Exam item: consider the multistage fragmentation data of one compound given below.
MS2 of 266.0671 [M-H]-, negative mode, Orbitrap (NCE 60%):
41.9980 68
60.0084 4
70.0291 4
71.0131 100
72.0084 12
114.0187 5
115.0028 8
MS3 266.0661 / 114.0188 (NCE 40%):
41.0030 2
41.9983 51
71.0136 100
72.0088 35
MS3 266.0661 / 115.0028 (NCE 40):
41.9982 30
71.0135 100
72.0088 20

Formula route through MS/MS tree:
C12H12NO6-, minus C8H8O3 gives C4H4NO3-
C12H12NO6-, minus C8H9NO2 gives C4H3O4-
Q: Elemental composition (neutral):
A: C12H13NO6
Q: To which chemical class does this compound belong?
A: Organic acids and derivatives > Carboxylic acids and derivatives > Amino acids, peptides, and analogues
Q: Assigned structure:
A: O=C(O)CC(NC(=O)OCc1ccccc1)C(=O)O
